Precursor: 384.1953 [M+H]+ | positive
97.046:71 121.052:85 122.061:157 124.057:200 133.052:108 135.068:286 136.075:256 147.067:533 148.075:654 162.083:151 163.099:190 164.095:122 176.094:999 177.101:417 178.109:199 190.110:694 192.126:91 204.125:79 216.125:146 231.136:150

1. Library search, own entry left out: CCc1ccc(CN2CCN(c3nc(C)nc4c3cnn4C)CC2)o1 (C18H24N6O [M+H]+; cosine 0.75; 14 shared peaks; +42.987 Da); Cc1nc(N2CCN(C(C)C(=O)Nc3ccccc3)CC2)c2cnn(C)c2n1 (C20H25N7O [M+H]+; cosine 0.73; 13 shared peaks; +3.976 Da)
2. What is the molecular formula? C19H22FN7O
3. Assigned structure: n1(C)ncc2c(N3CCN(C(C(N)=O)c4ccc(F)cc4)CC3)nc(C)nc21
4. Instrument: Bruker timsTOF Pro 2
5. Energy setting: 60 eV
6. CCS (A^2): 198.0
